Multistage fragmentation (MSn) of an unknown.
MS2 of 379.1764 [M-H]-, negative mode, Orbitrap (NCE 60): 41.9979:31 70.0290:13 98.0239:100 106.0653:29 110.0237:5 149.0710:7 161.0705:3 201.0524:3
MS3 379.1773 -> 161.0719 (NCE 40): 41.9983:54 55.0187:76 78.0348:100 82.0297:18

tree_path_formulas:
C21H23N4O3- -(C12H14N2O2)-> C9H9N2O-
{"formula": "C21H24N4O3", "smiles": "O=C(CCNC(=O)C1CC(=O)N(Cc2ccccc2)C1)NCc1cccnc1"}
